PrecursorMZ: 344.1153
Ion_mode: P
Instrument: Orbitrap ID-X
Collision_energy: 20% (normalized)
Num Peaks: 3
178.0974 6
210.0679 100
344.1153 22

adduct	[M+H]+
formula	C18H18ClN3O2
precursor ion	C18H19ClN3O2+
smiles	c1c(-c2ccoc2)cnn1CCNC(=O)CCc1cccc(Cl)c1
